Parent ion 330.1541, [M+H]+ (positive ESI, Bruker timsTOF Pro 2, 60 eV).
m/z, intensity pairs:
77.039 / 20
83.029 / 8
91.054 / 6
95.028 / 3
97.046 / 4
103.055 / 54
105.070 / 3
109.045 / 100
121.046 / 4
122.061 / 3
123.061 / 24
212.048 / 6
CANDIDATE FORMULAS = C16H24FNO3S (+2.2 ppm), C17H17F2N5 (+4.9 ppm), C15H27Cl2F2N (-6.2 ppm), C11H19N7O5 (+6.2 ppm), C8H21ClFN9O2 (-6.8 ppm); 40 CHNOPSFCl formulas within 10 ppm
FORMULA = C16H24FNO3S
SMILES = c1(F)cccc(C(NC(=O)CS(=O)(=O)C(C)C)C(C)(C)C)c1
